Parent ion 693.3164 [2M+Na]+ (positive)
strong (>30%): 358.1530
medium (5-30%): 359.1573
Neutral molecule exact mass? 335.1634. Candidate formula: C20H21N3O2. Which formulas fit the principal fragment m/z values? 358.1530 C20H21N3NaO2+. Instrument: Bruker timsTOF Pro 2. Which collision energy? 40 eV. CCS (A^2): 252.6.
